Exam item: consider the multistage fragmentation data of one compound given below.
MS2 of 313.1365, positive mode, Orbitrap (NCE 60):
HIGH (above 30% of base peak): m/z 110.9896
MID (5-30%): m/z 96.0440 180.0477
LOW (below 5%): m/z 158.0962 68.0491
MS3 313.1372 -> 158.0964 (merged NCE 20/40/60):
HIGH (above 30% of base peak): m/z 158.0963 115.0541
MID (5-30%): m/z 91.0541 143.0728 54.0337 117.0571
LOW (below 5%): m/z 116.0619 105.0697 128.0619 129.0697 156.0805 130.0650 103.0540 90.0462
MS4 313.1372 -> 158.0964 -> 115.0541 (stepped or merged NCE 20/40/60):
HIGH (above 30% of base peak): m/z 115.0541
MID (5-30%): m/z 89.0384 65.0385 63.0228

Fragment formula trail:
C18H21N2OS+ -(C7H9NOS)-> C11H12N+ -(C2H5N)-> C9H7+
- Which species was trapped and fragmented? [M+H]+
- Anyone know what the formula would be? C18H20N2OS
- SMILES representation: O=C(c1ccsc1)N1CCC(N2CCc3ccccc3C2)C1
